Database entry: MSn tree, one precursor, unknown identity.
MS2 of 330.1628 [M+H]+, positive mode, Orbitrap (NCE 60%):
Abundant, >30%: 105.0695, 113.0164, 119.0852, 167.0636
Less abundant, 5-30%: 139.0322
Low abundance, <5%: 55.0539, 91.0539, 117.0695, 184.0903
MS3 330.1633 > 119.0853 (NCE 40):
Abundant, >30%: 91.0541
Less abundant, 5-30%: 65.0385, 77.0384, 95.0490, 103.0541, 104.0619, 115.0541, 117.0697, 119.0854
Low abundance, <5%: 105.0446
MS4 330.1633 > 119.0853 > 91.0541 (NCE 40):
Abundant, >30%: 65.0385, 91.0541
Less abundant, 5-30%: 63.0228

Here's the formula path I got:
C18H24N3OS+ -(C9H13N3OS)-> C9H11+ -(C2H4)-> C7H7+
Q: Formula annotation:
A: C18H23N3OS
Q: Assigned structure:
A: Cc1ccccc1CCC(=O)NC1CCN(c2nccs2)CC1
